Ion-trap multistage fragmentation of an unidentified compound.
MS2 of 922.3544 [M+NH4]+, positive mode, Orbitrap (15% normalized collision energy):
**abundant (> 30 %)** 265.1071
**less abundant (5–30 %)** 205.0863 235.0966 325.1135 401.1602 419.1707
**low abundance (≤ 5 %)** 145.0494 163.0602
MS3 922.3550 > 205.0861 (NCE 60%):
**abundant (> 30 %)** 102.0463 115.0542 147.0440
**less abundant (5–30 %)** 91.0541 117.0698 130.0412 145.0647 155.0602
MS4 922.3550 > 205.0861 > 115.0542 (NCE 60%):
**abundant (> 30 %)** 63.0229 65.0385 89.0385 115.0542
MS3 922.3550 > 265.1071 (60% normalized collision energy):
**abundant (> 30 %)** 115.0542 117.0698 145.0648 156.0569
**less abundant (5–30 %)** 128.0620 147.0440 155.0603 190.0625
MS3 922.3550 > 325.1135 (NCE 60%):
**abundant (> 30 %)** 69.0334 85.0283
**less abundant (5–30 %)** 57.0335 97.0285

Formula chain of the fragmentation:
C40H60NO23+ -(C28H39NO13)-> C12H21O10+
Formula: C40H56O23
Smiles: COc1cc(C2OCC3C(c4cc(OC)c(OC5OC(COC6OC(CO)C(O)C(O)C6O)C(O)C(O)C5O)c(OC)c4)OCC23)cc(OC)c1OC1OC(CO)C(O)C(O)C1O
